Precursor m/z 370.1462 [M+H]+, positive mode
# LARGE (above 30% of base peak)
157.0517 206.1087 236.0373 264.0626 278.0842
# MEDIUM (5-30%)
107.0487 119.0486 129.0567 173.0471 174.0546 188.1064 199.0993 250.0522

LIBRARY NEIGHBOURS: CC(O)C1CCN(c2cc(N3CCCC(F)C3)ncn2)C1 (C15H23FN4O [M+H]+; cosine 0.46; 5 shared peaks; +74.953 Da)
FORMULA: C21H23NO3S
FRAGMENTS: 278.0842 C14H16NO3S+; 250.0522 C12H12NO3S+; 236.0373 C11H10NO3S+; 206.1087 C16H14+; 199.0993 C13H13NO+; 188.1064 C12H14NO+; 107.0487 C7H7O+
NAME: Imrecoxib
SMILES: CCCN1CC(c2ccc(S(C)(=O)=O)cc2)=C(c2ccc(C)cc2)C1=O
INSTRUMENT: Orbitrap ID-X
COLLISION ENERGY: NCE 45
